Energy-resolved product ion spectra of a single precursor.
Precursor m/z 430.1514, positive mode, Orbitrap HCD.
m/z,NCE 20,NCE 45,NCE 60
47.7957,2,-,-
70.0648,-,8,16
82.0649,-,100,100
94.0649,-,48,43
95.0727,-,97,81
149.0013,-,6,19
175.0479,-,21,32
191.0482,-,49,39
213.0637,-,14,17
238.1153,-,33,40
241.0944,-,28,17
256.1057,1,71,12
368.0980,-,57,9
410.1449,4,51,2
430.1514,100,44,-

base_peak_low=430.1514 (C18H23F3N5O2S+); base_peak_high=82.0649 (C5H8N+)
1. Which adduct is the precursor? [M+H]+
2. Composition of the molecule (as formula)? C18H22F3N5O2S
3. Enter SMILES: CC(C)n1cnc(S(=O)(=O)N2CCC3CN(c4ccc(C(F)(F)F)cn4)CC32)c1
